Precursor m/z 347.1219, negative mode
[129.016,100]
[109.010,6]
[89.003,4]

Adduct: [M-H]-
Formula: C18H18F2N2O3
Smiles: O=C(O)c1cccnc1CN1CCC(Oc2ccc(F)cc2F)CC1
Instrument: Bruker timsTOF Pro 2
Collision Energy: 40 eV
Ccs: 182.7
